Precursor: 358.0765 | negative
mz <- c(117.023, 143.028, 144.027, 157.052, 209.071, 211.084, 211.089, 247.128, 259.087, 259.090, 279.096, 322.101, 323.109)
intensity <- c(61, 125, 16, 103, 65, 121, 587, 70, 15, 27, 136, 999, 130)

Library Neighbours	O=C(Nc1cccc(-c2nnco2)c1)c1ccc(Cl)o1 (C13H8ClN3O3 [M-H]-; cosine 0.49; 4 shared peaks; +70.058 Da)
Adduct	[M+Cl]-
Candidate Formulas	C15H15F2N3O3 (-3.2 ppm), C14H23Cl2NO3 (+5.0 ppm), C13H17N5O3S (+5.8 ppm); 54 CHNOPSFCl formulas within 10 ppm
Formula	C15H15F2N3O3
Fragments	323.109 C15H15F2N3O3-; 322.101 C15H14F2N3O3-; 279.096 C14H13F2N2O2-
Neutral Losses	Cl (a chlorine radical) to 323.109, ClH (hydrogen chloride) to 322.101
Smiles	NC(=O)c1nc2cc(NC(=O)C3(C(F)F)CCCC3)ccc2o1
Instrument	Bruker timsTOF Pro 2
Collision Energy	stepped 20/40/60 eV
Ccs	182.8
